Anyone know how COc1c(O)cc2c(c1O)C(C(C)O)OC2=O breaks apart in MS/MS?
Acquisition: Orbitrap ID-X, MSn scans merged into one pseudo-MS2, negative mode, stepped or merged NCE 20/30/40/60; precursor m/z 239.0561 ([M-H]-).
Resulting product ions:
• 95.014 → 124,
• 108.022 → 135,
• 109.029 → 337,
• 123.009 → 623,
• 124.017 → 307,
• 137.024 → 268,
• 138.032 → 131,
• 151.004 → 229,
• 152.011 → 999,
• 165.019 → 74,
• 180.006 → 933,
• 180.042 → 344,
• 194.993 → 151,
• 224.032 → 964,
• 239.055 → 933
